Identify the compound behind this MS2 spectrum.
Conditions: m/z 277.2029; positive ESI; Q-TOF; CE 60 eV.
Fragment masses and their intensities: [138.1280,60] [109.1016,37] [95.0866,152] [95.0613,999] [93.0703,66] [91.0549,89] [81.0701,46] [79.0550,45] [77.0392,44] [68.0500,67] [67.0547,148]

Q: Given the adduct [M+H]+, what is the neutral mass? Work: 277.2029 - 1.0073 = 276.1956 Da.
With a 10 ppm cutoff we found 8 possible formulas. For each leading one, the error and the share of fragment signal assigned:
C12H25FN4O2 -1.9 ppm, 96%
C15H24N4O +2.2 ppm, 100%
C13H29N2O2P -3.8 ppm, 86%
C8H21FN10 +7.8 ppm, 89%
C12H28N4OS -10.0 ppm, 29%
Fragment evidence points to C15H24N4O; deviation +2.2 ppm, 6 rings plus double bonds.
Annotated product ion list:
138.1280 C9H16N+, loss of C6H9N3O
95.0866 C7H11+, loss of C8H14N4O
95.0613 C5H7N2+, loss of C10H18N2O
93.0703 C7H9+, loss of C8H16N4O
91.0549 C7H7+, loss of C8H18N4O
81.0701 C6H9+, loss of C9H16N4O
79.0550 C6H7+, loss of C9H18N4O
68.0500 C4H6N+, loss of C11H19N3O
67.0547 C5H7+, loss of C10H18N4O
Which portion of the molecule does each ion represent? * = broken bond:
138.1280 *C1CNCC12CCCCC2
95.0866 *CC1(*)CCCCC1
95.0613 *Cc1cn(C)cn1
93.0703 *CC1(*)CCCCC1
The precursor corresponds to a C15H24N4O species with structure Cn1cnc(CNC(=O)C2CNCC23CCCCC3)c1.
